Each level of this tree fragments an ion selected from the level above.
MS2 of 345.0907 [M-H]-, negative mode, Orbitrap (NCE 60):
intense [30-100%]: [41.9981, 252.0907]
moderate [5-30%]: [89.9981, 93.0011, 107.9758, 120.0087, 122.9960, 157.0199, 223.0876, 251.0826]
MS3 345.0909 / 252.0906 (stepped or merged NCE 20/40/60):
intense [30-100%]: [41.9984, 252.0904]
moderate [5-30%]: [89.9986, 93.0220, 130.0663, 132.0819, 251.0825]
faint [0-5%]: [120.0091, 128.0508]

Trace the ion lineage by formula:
C17H17N2O4S-, minus C2H5O2S gives C15H12N2O2-
Top-ranked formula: C17H18N2O4S. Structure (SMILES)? CCS(=O)(=O)c1c[nH]c(=O)c(C(=O)N2CCCc3ccccc32)c1.
